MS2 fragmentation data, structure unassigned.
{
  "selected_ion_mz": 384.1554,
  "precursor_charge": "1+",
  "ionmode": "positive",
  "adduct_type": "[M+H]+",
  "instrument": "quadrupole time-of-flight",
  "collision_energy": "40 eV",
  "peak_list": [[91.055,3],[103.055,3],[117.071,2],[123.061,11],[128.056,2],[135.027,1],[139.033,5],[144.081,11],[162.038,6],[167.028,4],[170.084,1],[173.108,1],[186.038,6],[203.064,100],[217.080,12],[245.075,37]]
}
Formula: C21H22FN3OS
Groups: amide; thioether; benzene ring; imidazole; aryl fluoride
Smiles: Cc1[nH]c(SCC(=O)NCCc2ccccc2F)nc1Cc1ccccc1
